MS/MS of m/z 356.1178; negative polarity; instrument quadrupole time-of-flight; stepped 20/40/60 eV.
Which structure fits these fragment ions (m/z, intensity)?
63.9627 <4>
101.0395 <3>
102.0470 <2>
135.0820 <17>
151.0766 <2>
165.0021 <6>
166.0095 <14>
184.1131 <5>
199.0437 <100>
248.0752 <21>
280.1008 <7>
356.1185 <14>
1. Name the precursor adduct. [M-H]-
2. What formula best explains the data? C16H23NO6S
3. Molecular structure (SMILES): COCCc1ccc(S(=O)(=O)N2CCCC2(COC)C(=O)O)cc1
